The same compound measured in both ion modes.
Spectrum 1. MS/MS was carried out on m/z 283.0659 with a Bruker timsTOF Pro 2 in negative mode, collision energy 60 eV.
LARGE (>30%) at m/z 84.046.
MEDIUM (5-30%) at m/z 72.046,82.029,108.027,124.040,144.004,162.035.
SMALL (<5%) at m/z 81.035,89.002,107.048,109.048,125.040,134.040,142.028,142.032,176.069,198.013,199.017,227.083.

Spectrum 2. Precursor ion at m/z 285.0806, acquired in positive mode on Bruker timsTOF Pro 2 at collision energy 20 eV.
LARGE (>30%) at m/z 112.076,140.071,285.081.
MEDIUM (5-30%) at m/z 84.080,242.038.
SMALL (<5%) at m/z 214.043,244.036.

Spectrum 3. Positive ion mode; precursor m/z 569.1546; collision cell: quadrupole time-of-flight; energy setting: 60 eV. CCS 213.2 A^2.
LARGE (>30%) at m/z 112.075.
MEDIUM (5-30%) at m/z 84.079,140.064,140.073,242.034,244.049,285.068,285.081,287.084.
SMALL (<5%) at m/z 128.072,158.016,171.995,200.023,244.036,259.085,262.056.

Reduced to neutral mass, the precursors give 284.0732 from 283.0659 as [M-H]-, 284.0733 from 285.0806 as [M+H]+, 284.0737 from 569.1546 as [2M+H]+.
Formula:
C13H14ClFN2O2
Identify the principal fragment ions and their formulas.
from the [M+H]+ precursor, 242.038 C11H10ClFNO2+, 140.071 C7H10NO2+, 112.076 C6H10NO+, 84.080 C5H10N+
What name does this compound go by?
N-(3-chloro-4-fluorophenyl)-1-methyl-6-oxopiperidine-3-carboxamide
Structure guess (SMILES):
CN1CC(C(=O)Nc2ccc(F)c(Cl)c2)CCC1=O
